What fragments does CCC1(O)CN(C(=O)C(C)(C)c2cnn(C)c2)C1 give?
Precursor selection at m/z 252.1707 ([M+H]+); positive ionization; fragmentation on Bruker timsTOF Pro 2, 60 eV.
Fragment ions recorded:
> 30 %: 83.061; 95.061; 107.059; 123.091
5–30 %: 66.035; 68.049; 69.070; 80.051; 81.057; 92.036; 92.048; 96.081
≤ 5 %: 80.062; 155.062
Ion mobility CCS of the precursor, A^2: 158.9
